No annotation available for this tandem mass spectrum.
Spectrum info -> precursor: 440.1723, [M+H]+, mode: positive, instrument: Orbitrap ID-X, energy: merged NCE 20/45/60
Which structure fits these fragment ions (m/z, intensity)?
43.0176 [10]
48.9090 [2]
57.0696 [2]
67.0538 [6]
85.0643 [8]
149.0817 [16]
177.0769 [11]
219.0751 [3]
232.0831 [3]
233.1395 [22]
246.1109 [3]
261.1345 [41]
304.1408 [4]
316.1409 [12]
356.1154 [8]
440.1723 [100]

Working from [M+H]+: M = 440.1723 - 1.0073 = 439.1650 Da.
92 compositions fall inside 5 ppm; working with C22H22FN5O4 (-1.3 ppm; RDBE 14).
Peak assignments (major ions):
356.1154 C17H15FN5O3+, loss of C5H8O
316.1409 C15H18N5O3+, loss of C7H5FO
85.0643 C5H9O+, loss of C17H14FN5O3
67.0538 C5H7+, loss of C17H16FN5O4
43.0176 C2H3O+, loss of C20H20FN5O3
The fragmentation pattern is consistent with Cc1cn2c3c(=O)n(CC(=O)c4ccc(F)cc4)c(=O)n(C)c3nc2n1CC1CCCO1, formula C22H22FN5O4.
